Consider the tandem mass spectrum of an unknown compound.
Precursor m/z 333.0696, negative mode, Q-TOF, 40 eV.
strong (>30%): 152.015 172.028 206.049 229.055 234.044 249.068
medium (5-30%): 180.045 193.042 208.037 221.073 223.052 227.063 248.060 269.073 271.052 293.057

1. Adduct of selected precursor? [M-H]-
2. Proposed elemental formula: C16H12F2N2O4
3. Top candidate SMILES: CC(=O)Nc1cc(NC(=O)c2cccc(C(=O)O)c2)c(F)cc1F
